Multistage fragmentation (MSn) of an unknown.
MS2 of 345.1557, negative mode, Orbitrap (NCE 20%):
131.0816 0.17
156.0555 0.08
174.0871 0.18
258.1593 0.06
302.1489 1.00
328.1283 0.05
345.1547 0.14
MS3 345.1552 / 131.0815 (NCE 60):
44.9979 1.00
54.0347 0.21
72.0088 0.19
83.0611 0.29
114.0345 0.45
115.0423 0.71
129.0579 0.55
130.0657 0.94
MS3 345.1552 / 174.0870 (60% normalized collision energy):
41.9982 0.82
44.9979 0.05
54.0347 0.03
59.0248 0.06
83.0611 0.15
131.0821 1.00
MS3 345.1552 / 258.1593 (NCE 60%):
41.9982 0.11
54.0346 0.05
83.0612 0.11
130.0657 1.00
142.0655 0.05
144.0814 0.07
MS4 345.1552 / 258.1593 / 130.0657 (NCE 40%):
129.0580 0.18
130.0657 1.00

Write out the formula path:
C17H21N4O4-, minus C11H9NO gives C6H12N3O3-
C17H21N4O4-, minus C2HNO3 gives C15H20N3O-, minus C6H12N2O gives C9H8N-
What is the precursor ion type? [M-H]-. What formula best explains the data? C17H22N4O4. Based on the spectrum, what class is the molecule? Amino acids, peptides, and analogues. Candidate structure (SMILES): Cc1cccc2c1ccn2CC(=O)NC(CCCNC(N)=O)C(=O)O.
